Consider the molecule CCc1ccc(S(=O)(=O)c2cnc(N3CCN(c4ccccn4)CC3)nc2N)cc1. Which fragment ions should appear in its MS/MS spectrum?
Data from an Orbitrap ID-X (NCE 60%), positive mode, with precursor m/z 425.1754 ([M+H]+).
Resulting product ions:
m/z: 78.0334 94.0647 96.0439 119.0600 121.0755 123.0660 133.0756 135.0660 136.0739 137.0817 145.0756 147.0912 149.0817 151.0610 152.0688 161.0817 199.0282 290.0834 305.1068 331.1227
Height: 3 4 9 5 100 9 4 27 26 14 9 12 5 7 6 8 5 7 65 3
